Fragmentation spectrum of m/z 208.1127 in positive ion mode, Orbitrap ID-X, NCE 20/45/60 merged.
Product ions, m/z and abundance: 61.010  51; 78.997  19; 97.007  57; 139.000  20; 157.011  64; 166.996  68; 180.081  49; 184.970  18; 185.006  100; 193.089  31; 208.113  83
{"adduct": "[M+H-H2O]+", "formula": "C15H15NO", "fragments": "193.089 C14H11N+, 180.081 C13H10N+", "smiles": "c1ccc(O)cc1-c1ccc(C2CC2N)cc1", "name": "OG-L002"}
